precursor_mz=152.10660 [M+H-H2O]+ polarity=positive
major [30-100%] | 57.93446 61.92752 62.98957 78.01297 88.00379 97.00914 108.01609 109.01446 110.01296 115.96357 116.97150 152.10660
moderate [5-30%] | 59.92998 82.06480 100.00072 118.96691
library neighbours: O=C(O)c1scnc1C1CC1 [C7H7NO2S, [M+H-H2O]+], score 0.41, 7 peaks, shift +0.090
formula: C9H15NO2
smiles: O=C(O)C1CCC2CCNC2C1
instrument: Orbitrap ID-X
collision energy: merged NCE 20/45/60
